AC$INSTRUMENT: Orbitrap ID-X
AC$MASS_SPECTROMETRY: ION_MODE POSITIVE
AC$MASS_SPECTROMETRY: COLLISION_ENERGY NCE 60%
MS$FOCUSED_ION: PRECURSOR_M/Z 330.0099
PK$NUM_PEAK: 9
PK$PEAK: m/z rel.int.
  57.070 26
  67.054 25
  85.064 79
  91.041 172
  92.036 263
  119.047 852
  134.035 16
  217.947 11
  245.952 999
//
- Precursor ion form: [M+H]+
- So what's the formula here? C11H12IN3O
- Can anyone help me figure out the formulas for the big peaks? 245.952 C6H5IN3+, 119.047 C6H5N3+, 85.064 C5H9O+
- Double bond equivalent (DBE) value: 7
- Write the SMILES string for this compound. Ic1nn(C2CCCCO2)c2cccnc12
